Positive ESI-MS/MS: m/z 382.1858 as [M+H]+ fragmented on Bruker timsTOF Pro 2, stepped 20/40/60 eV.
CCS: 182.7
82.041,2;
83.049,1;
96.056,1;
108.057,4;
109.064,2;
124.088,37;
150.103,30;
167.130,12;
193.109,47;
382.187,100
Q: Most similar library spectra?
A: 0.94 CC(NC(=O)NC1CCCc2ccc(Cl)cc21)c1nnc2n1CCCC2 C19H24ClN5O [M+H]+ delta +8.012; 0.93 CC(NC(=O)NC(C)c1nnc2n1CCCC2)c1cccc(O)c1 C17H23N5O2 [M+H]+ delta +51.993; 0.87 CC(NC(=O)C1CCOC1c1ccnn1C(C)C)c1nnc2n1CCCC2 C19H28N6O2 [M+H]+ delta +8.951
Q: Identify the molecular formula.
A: C18H22F3N5O
Q: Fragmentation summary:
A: 193.109 C9H13N4O+
Q: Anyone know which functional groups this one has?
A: urea; benzene ring; trifluoromethyl
Q: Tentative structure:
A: CC(NC(=O)NCc1ccccc1CC(F)(F)F)c1nnc2n1CCCC2
Q: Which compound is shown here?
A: 3-(1-{5H,6H,7H,8H-[1,2,4]triazolo[4,3-a]pyridin-3-yl}ethyl)-1-{[2-(2,2,2-trifluoroethyl)phenyl]methyl}urea
